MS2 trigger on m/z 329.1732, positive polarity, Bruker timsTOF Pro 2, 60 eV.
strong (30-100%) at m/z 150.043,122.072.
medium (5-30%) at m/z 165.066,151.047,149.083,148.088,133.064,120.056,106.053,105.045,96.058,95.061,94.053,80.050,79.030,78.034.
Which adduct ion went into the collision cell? [M+H]+. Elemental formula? C16H20N6O2. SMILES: COc1ncc(C)cc1NC(=O)N1CCN(c2ncccn2)CC1.
